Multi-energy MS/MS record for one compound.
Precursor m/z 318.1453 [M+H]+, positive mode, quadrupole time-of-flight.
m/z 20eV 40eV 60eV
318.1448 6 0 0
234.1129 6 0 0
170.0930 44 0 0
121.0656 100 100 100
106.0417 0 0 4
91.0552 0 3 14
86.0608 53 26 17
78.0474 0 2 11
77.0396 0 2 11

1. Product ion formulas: 170.0930 C7H12N3O2+; 121.0656 C8H9O+; 91.0552 C7H7+; 86.0608 C4H8NO+; 78.0474 C6H6+; 77.0396 C6H5+
2. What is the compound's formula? C16H19N3O4
3. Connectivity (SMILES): COc1ccc(CC(=O)N2CCOCC2c2nc(C)no2)cc1
4. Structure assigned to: 2-(4-methoxyphenyl)-1-[3-(3-methyl-1,2,4-oxadiazol-5-yl)morpholin-4-yl]ethan-1-one
